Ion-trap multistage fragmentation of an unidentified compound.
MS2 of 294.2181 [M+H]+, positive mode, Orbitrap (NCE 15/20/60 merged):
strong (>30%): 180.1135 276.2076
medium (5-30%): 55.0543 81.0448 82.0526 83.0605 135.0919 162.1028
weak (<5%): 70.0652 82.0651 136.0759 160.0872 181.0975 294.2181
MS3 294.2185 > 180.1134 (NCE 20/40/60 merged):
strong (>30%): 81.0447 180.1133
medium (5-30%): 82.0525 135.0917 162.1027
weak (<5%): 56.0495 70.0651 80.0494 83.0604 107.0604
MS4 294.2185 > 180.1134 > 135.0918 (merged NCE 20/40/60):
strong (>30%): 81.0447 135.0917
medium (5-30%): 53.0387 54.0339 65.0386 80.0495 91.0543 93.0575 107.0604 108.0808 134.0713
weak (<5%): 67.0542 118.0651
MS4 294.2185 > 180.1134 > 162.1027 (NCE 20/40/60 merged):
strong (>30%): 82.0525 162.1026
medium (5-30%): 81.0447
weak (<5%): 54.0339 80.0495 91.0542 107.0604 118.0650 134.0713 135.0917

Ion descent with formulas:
C16H28N3O2+ -(C7H14O)-> C9H14N3O+ -(CH3NO)-> C8H11N2+
C16H28N3O2+ -(C7H14O)-> C9H14N3O+ -(H2O)-> C9H12N3+
Question: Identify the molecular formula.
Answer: C16H27N3O2
Question: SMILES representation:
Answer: CC1CCC(n2cnc(CC(CCCN)C(=O)O)c2)CC1
